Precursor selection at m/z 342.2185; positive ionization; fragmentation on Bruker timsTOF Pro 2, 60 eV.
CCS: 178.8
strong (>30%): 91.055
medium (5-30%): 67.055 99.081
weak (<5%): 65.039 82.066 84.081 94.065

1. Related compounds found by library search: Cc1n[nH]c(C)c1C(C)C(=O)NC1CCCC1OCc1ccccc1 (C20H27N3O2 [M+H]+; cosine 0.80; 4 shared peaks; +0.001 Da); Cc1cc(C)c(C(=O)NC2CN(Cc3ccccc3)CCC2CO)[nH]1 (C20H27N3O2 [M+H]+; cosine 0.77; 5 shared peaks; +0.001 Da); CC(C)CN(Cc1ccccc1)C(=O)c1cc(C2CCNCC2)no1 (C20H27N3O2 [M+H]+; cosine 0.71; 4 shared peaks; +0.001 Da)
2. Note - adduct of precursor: [M+H]+
3. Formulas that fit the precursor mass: C20H27N3O2 (+2.6 ppm), C16H33ClFNO3 (-6.1 ppm), C13H24FN9O (+7.1 ppm); 29 CHNOPSFCl formulas within 10 ppm
4. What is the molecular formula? C20H27N3O2
5. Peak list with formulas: 99.081 C6H11O+, 91.055 C7H7+, 67.055 C5H7+
6. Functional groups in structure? methoxy; tertiary amine; benzene ring; piperidine
7. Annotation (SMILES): C1CCC(OC)(c2noc(C3CCN(Cc4ccccc4)CC3)n2)C1
